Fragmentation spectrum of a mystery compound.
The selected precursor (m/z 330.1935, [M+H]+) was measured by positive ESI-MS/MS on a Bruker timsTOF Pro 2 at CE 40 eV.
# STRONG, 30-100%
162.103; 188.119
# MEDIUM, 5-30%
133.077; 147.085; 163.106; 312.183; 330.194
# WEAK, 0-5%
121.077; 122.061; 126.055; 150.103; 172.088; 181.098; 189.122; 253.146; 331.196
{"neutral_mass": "329.1852", "fragments": "312.183 C17H22N5O+; 188.119 C11H14N3+; 162.103 C9H12N3+; 133.077 C8H9N2+; 121.077 C7H9N2+", "neutral_losses": "H2O (water) to 312.183", "formula": "C17H23N5O2", "rdbe": "9", "smiles": "CNC(=O)C1CC(=O)N(C2CN(c3cc(C)nc(C4CC4)n3)C2)C1", "name": "1-[1-(2-cyclopropyl-6-methylpyrimidin-4-yl)azetidin-3-yl]-N-methyl-5-oxopyrrolidine-3-carboxamide"}
